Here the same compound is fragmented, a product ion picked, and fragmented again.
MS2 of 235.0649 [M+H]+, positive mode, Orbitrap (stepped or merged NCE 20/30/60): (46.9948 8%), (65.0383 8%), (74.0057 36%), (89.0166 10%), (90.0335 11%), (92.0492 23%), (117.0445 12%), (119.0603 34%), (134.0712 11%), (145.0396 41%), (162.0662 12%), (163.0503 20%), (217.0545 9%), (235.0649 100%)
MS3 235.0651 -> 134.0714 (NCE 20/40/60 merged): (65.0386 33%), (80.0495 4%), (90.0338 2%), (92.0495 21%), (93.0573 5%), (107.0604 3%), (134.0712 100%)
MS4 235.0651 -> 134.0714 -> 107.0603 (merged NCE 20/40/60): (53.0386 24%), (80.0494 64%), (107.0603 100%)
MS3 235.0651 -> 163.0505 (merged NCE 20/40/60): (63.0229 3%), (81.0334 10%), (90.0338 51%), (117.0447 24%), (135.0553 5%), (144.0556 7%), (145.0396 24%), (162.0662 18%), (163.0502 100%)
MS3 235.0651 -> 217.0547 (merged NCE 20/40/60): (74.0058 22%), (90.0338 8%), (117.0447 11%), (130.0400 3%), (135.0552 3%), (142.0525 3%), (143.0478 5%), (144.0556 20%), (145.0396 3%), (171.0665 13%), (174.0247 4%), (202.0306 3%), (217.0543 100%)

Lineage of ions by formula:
C10H11N4OS+ -(H2O)-> C10H9N4S+
Formula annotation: C10H10N4OS. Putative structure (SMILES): c1(-c2n[nH]c(SC)nc2=O)ccccc1N.
